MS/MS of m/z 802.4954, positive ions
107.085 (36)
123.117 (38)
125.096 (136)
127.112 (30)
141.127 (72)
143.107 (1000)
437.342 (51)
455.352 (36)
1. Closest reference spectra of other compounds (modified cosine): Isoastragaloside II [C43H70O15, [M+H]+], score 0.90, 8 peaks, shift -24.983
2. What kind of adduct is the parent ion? [M+NH4]+
3. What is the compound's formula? C41H68O14
4. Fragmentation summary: 437.342 C30H45O2+; 143.107 C8H15O2+; 141.127 C9H17O+; 125.096 C8H13O+; 123.117 C9H15+
5. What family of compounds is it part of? Steroidal glycosides
6. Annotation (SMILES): CC(C)(O)C1CCC(C)(C2C(O)CC3(C)C4CC(O)C5C(C)(C)C(OC6OCC(O)C(O)C6OC6OC(CO)C(O)C(O)C6O)CCC56CC46CCC23C)O1
7. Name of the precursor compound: Astragaloside III
8. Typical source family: Fabaceae
9. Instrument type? Orbitrap ID-X
10. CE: NCE 20
